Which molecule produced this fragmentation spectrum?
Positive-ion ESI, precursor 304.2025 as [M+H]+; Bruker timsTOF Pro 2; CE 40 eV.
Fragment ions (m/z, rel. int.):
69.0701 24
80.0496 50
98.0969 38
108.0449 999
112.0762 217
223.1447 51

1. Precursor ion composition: C17H26N3O2+
2. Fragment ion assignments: 223.1447 C12H19N2O2+; 112.0762 C6H10NO+; 108.0449 C6H6NO+; 98.0969 C6H12N+; 80.0496 C5H6N+
3. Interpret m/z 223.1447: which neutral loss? C5H7N
4. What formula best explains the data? C17H25N3O2
5. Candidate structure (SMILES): Cn1cccc1C(=O)N1CCC(C(=O)N2CCCCC2)CC1
6. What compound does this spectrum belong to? 1-(1-methyl-1H-pyrrole-2-carbonyl)-4-(piperidine-1-carbonyl)piperidine
